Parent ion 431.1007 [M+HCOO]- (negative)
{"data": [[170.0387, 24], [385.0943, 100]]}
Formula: C16H17F3N4O2S
Fragments: 385.0943 C16H16F3N4O2S-
Neutral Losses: CH2O2 (formic acid from the adduct) to 385.0943
Groups: urea, benzene ring, trifluoromethyl
Name: 3-[5-(oxolan-2-yl)-1,3,4-thiadiazol-2-yl]-1-{1-[3-(trifluoromethyl)phenyl]ethyl}urea
Smiles: CC(NC(=O)Nc1nnc(C2CCCO2)s1)c1cccc(C(F)(F)F)c1
Instrument: Orbitrap ID-X
Collision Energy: 15% (normalized)
